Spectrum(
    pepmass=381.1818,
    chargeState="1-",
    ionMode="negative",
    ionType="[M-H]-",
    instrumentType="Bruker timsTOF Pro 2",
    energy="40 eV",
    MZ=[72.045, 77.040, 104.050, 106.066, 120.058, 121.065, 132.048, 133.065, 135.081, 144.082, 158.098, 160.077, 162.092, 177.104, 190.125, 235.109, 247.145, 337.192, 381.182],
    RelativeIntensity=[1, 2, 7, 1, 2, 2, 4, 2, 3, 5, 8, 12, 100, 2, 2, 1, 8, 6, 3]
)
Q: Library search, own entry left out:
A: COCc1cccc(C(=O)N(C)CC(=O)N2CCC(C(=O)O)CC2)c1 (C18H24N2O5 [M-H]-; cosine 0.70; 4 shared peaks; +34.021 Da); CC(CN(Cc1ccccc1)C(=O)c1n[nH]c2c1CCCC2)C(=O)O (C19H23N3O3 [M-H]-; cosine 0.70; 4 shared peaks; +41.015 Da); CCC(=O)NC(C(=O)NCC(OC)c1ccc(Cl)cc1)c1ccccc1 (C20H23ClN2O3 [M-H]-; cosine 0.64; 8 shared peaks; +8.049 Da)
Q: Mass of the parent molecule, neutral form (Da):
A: 382.1893
Q: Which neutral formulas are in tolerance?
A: C22H26N2O4 (-0.5 ppm), C17H27ClN6O2 (+1.8 ppm), C17H29ClF6 (+7.5 ppm), C11H26N8O7 (-8.8 ppm); 71 CHNOPSFCl formulas within 10 ppm
Q: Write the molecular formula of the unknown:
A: C22H26N2O4
Q: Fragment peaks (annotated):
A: 247.145 C14H19N2O2-; 162.092 C10H12NO-; 160.077 C10H10NO-; 158.098 C11H12N-; 104.050 C7H6N-
Q: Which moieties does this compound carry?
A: carboxylic acid, amide, methoxy, tertiary amine, benzene ring
Q: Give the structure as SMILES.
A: COc1ccc2c(c1)CCCN(C(C)C(=O)NCc1ccc(C(=O)O)cc1)C2
